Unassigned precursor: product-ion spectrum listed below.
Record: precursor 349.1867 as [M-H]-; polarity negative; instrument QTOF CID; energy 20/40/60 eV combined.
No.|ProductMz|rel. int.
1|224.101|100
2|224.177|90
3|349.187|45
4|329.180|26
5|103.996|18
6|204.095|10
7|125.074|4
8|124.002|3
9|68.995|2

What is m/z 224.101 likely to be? C8H13F3N3O-. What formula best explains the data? C15H25F3N4O2. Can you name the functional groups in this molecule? urea; piperidine; trifluoromethyl. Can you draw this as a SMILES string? O=C(NC1CCCCC1)NC1CCN(C(=O)NCC(F)(F)F)CC1. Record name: 4-[(cyclohexylcarbamoyl)amino]-N-(2,2,2-trifluoroethyl)piperidine-1-carboxamide.
